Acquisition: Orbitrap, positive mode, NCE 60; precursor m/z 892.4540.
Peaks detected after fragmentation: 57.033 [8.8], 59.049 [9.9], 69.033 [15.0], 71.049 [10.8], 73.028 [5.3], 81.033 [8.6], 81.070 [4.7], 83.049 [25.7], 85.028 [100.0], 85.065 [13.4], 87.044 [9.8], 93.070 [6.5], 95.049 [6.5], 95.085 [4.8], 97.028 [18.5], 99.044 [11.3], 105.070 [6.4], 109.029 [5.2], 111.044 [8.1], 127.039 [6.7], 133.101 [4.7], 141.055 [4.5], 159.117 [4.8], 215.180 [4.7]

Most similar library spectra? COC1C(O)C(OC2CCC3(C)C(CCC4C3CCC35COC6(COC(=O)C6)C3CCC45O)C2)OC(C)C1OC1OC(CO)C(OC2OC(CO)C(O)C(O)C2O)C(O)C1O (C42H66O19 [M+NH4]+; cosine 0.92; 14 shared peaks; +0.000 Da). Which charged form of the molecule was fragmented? [M+NH4]+. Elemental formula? C42H66O19. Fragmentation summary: 99.044 C5H7O2+, 97.028 C5H5O2+, 87.044 C4H7O2+, 85.028 C4H5O2+, 71.049 C4H7O+, 69.033 C4H5O+, 59.049 C3H7O+, 57.033 C3H5O+. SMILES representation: COC1C(O)C(OC2CCC3(C)C(CCC45CCC6C7(COC(=O)C7)OC4(O)C6(C)CCC35)C2)OC(C)C1OC1OC(CO)C(OC2OC(CO)C(O)C(O)C2O)C(O)C1O.
